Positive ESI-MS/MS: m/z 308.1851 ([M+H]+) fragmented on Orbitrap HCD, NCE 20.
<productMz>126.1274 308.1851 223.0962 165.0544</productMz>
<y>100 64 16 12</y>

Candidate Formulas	C15H27F2NOS (-1.0 ppm), C11H26N5O3P (+1.6 ppm), C17H25NO4 (-1.7 ppm), C18H26FNS (+2.7 ppm), C10H25N7O2S (-4.0 ppm); 7 CHNOPSFCl formulas within 5 ppm
Formula	C17H25NO4
Precursor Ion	C17H26NO4+
Neutral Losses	C5H11N (piperidine) to 223.0962
Smiles	COc1ccc(C(=O)OC(C)CN2CCCCC2)cc1OC
